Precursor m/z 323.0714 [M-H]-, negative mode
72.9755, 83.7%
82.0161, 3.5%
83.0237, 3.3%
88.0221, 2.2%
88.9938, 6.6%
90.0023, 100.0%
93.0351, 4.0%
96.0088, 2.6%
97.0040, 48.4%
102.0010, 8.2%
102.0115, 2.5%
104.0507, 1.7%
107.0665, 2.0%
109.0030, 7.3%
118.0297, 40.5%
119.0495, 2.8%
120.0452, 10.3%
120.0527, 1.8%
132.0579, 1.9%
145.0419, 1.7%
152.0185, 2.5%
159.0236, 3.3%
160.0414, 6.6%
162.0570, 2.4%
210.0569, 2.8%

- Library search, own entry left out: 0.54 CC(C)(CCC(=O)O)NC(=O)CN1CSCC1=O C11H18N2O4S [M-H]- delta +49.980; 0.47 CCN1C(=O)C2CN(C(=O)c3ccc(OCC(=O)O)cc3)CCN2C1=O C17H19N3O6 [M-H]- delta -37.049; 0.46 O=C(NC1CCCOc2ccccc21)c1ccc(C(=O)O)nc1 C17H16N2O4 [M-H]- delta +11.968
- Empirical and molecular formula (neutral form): C14H16N2O5S
- What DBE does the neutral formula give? 8
- Chemical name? 2-methoxy-5-{[2-(4-oxo-1,3-thiazolidin-3-yl)acetamido]methyl}benzoic acid
- Assigned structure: COc1ccc(CNC(=O)CN2CSCC2=O)cc1C(=O)O
- Which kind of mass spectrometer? Bruker timsTOF Pro 2
- Which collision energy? 60 eV
- Collision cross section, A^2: 170.2
